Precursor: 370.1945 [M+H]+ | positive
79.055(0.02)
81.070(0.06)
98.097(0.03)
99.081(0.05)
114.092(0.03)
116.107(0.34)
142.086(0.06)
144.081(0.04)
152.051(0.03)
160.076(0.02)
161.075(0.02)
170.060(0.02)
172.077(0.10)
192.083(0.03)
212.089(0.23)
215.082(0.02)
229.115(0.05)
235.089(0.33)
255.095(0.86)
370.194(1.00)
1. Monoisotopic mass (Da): 369.1864
2. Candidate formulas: C18H25F2N3O3 (+2.2 ppm), C18H25F6N (-5.1 ppm), C15H32ClN3O3S (+5.2 ppm), C17H33Cl2NO3 (+9.4 ppm); 51 CHNOPSFCl formulas within 10 ppm
3. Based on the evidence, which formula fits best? C18H25F2N3O3
4. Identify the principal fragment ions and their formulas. 255.095 C12H13F2N2O2+, 212.089 C11H12F2NO+, 142.086 C7H12NO2+, 116.107 C6H14NO+, 81.070 C6H9+
5. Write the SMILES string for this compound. CC1CCN(C(=O)NC2CCN(c3ccccc3OC(F)F)C2)C1CO
6. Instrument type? Bruker timsTOF Pro 2
7. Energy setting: stepped 20/40/60 eV
8. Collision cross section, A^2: 182.1
